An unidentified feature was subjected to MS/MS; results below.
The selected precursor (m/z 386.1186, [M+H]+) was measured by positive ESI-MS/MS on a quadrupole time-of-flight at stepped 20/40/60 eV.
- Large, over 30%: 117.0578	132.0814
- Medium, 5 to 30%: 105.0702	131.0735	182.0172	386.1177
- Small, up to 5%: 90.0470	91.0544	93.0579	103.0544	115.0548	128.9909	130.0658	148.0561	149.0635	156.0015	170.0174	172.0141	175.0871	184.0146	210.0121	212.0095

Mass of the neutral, [M+H]+ basis: 386.1186 - 1.0073 = 385.1113 Da
Mass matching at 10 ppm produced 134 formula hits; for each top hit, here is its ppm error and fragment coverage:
C17H24NO5PS +0.1 ppm, 100%
C14H14F3N7O3 +0.8 ppm, 99%
C19H17ClFN5O +2.0 ppm, 99%
Peak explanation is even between C19H17ClFN5O and C17H24NO5PS. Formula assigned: C19H17ClFN5O (+2.0 ppm, RDBE 13).
Given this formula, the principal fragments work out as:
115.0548 C9H7+, loss of C10H11ClFN5O
105.0702 C8H9+, loss of C11H9ClFN5O
In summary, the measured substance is Cc1c(C(=O)NCc2ccc3c(c2)CNC3)nnn1-c1ccc(Cl)cc1F, of composition C19H17ClFN5O.
